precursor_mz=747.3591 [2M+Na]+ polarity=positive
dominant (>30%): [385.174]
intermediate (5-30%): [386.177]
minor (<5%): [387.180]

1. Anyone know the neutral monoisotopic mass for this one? 362.1842
2. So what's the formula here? C19H26N2O5
3. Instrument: Bruker timsTOF Pro 2
4. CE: stepped 20/40/60 eV
5. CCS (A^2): 267.2
